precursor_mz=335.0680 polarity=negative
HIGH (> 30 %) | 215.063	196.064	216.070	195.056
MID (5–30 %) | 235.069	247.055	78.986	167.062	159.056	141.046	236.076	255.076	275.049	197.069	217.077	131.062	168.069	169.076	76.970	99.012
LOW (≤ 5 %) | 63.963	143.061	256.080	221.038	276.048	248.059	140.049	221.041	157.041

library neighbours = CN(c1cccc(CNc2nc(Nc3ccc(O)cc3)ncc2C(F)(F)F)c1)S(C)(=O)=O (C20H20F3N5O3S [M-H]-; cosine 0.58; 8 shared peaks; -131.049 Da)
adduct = [M-H]-
formula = C13H15F3N2O3S
smiles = CS(=O)(=O)N1CCc2c(NC(=O)CCC(F)(F)F)cccc21
name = 4,4,4-trifluoro-N-(1-methanesulfonyl-2,3-dihydro-1H-indol-4-yl)butanamide
instrument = Bruker timsTOF Pro 2
collision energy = 40 eV
ccs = 171.6
